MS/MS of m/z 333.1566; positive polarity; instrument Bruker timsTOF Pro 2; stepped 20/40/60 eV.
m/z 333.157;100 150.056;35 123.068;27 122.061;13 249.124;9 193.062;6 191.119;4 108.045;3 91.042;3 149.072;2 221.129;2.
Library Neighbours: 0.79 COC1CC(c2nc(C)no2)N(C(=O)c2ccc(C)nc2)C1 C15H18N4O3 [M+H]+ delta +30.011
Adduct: [M+H]+
Neutral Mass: 332.1485
Candidate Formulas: C16H20N4O4 (+2.6 ppm), C14H22F2N4OS (+3.3 ppm), C13H24ClF3N2O2 (+4.5 ppm), C14H17FN8O (-4.9 ppm); 49 CHNOPSFCl formulas within 10 ppm
Formula: C16H20N4O4
Precursor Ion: C16H21N4O4+
Smiles: COc1cc(C(=O)N2CCOC(C)C2c2nc(C)no2)cc(C)n1
